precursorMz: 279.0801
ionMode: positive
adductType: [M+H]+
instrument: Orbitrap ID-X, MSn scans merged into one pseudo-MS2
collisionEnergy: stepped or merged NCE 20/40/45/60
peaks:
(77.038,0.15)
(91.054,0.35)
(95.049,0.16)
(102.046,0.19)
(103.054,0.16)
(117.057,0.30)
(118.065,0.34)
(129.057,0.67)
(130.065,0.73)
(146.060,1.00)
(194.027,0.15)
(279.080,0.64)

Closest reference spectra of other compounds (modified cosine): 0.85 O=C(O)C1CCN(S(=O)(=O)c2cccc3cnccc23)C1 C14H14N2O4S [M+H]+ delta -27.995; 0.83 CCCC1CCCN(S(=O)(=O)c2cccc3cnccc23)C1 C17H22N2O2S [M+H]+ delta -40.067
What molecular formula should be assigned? C13H14N2O3S
Which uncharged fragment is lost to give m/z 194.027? C4H7NO
Tentative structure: O=S(=O)(c1cccc2cnccc12)N1CCOCC1
Molecule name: 5-(morpholine-4-sulfonyl)isoquinoline
